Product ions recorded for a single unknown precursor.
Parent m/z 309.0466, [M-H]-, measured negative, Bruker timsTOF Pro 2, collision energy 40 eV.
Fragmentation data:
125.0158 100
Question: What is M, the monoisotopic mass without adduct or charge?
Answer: 310.0543
Question: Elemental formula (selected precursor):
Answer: C14H14ClN2O2S-
Question: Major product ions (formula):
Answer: 125.0158 C7H6Cl-
Question: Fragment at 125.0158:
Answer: C7H6Cl-
Question: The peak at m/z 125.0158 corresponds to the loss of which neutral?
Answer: C7H8N2O2S
Question: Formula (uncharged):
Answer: C14H15ClN2O2S
Question: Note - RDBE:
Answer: 8
Question: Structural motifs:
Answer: carboxylic acid; tertiary amine; benzene ring; thiazole; aryl chloride
Question: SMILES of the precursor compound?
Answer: Cc1ncsc1CN(C)Cc1c(Cl)cccc1C(=O)O
